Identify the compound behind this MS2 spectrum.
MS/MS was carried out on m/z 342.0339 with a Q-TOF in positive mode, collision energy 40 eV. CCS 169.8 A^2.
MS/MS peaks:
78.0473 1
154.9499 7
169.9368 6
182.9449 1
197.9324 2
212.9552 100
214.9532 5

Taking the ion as [M+H]+, the neutral mass is 342.0339 - 1.0073 = 341.0266 Da.
The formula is C14H16BrNO4 (+1.0 ppm, RDBE 7).
Breaking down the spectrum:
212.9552 C8H6BrO2+, loss of C6H11NO2
169.9368 C6H3BrO+, loss of C8H14NO3
154.9499 C6H4Br+, loss of C8H13NO4
Formula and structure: C14H16BrNO4; COc1cc(Br)ccc1C(=O)N1CCC(C(=O)O)CC1
